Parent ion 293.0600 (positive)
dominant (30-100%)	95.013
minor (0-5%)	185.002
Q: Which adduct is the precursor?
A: [M+H]+
Q: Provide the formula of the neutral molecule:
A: C13H12N2O4S
Q: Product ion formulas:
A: 95.013 C5H3O2+
Q: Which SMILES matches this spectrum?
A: COC(=O)c1cnc(N(C(=O)c2ccco2)C2CC2)s1
Q: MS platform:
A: Bruker timsTOF Pro 2
Q: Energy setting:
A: 40 eV
Q: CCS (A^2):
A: 159.5
